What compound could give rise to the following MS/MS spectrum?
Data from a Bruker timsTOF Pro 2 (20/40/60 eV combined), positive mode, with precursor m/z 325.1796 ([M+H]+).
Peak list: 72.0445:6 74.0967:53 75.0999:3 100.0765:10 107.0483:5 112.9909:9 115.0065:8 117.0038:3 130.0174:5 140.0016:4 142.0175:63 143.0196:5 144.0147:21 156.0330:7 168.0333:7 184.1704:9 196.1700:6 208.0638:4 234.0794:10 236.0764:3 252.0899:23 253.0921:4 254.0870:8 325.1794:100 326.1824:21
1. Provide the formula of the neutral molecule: C16H25ClN4O
2. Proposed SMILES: CCN(CC)C(=O)CCC1CCN(c2ncc(Cl)cn2)CC1
3. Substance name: 3-[1-(5-chloropyrimidin-2-yl)piperidin-4-yl]-N,N-diethylpropanamide
